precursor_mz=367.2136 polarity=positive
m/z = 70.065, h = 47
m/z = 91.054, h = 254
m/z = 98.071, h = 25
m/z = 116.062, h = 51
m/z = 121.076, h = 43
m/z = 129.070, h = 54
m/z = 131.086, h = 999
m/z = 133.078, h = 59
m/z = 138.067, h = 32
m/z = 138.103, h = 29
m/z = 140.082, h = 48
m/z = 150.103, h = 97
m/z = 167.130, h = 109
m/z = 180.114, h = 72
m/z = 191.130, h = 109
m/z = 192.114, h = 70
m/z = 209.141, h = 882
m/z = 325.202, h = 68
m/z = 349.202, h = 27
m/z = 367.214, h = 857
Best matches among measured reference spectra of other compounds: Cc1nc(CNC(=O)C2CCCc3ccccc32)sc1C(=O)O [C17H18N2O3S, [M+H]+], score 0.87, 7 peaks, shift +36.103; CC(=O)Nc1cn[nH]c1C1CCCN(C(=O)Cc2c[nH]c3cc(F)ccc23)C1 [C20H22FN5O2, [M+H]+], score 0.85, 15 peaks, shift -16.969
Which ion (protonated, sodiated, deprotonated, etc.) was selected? [M+H]+
Enter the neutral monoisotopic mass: 366.2056
Based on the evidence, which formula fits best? C21H26N4O2
Annotated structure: c1ccc2c(c1)C(C(=O)N1CCCC(c3[nH]ncc3NC(C)=O)C1)CCC2
Instrument: Bruker timsTOF Pro 2
Collision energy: 20/40/60 eV combined
Collision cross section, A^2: 185.2
